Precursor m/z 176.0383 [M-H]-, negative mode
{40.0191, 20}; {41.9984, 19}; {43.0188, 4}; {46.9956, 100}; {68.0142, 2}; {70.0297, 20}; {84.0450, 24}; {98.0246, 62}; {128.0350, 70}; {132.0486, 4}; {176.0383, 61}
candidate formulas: C6H11NO3S (-2.2 ppm), C7H4FN5 (+2.8 ppm), C4H5F2N5O (-3.6 ppm)
formula: C6H11NO3S
precursor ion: C6H10NO3S-
name: N-formyl-L-methionine
smiles: CSCCC(NC=O)C(=O)O
instrument: Orbitrap ID-X, MSn scans merged into one pseudo-MS2
collision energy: NCE 20/30/40/60 merged
